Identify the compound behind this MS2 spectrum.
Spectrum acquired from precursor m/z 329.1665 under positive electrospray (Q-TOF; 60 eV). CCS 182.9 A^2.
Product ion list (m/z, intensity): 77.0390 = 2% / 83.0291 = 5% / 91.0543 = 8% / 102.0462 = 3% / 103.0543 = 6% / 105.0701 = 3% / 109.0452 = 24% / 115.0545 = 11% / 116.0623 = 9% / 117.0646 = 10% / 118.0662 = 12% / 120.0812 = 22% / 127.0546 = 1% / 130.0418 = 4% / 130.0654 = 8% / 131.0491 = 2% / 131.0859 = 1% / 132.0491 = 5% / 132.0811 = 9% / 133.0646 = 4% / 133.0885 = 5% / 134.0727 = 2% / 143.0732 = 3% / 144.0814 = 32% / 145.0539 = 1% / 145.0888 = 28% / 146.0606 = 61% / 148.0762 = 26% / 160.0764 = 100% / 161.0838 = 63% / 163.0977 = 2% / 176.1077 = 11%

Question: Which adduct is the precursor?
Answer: [M+H]+
Question: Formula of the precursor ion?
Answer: C19H22FN2O2+
Question: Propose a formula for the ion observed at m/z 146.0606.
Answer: C9H8NO+
Question: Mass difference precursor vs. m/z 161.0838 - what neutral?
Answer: C9H11FNO
Question: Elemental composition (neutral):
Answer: C19H21FN2O2
Question: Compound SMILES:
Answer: COc1ccc2c(c1NCC(=O)NCc1ccc(F)cc1)CCC2
Question: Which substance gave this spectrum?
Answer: N-[(4-fluorophenyl)methyl]-2-[(5-methoxy-2,3-dihydro-1H-inden-4-yl)amino]acetamide
